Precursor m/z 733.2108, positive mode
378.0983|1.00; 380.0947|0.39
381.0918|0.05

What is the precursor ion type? [2M+Na]+. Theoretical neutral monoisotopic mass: 355.1099. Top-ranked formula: C16H19ClFN3O3. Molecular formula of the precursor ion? C32H38Cl2F2N6NaO6+. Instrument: Bruker timsTOF Pro 2. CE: 20 eV. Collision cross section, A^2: 255.5.
